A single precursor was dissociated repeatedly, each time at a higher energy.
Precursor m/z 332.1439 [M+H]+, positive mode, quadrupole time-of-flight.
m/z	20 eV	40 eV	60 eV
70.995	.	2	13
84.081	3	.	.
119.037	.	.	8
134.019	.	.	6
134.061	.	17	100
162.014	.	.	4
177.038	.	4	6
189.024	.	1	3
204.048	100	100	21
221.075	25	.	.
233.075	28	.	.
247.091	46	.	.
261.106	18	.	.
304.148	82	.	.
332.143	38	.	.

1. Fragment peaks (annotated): 304.148 C16H22N3OS+, 261.106 C14H17N2OS+, 247.091 C13H15N2OS+, 233.075 C12H13N2OS+, 221.075 C11H13N2OS+, 204.048 C11H10NOS+
2. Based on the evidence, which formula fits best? C17H21N3O2S
3. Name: 4-{[2-(4-methoxyphenyl)-1,3-thiazol-4-yl]methyl}-3-methyl-1,4-diazepan-2-one
4. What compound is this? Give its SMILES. C1(=O)NCCCN(Cc2csc(-c3ccc(OC)cc3)n2)C1C
